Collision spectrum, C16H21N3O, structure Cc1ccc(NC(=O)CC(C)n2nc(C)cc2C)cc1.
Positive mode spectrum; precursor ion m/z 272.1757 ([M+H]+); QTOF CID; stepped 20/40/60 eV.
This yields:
+++ 30-100%	176.108 [C11H14NO+]; 165.103 [C9H13N2O+]; 108.081 [C7H10N+]; 106.066 [C7H8N+]; 97.076 [C5H9N2+]
++ 5-30%	272.176 [C16H22N3O+]; 158.097 [C11H12N+]; 134.061 [C8H8NO+]; 123.092 [C7H11N2+]; 93.057 [C6H7N+]; 91.054 [C7H7+]; 79.054 [C6H7+]; 77.039 [C6H5+]; 69.034 [C4H5O+]
+ 0-5%	134.097 [C9H12N+]
